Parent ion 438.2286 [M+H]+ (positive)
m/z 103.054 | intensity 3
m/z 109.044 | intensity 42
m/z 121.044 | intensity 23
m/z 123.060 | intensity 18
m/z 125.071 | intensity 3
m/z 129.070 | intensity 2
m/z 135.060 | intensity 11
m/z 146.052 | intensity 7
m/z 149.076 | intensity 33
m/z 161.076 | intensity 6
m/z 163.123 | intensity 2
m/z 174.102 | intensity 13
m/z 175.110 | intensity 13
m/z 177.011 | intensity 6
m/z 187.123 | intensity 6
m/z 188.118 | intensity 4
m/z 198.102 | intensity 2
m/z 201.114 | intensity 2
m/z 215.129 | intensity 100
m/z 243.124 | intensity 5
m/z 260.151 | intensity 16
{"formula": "C24H28FN5O2", "rdbe": "13", "smiles": "c1c(C)nc(-n2nc(C)c(CC(=O)NC3(c4ccc(F)cc4)CCOCC3)c2C)nc1C", "instrument": "Orbitrap ID-X", "collision_energy": "NCE 60"}
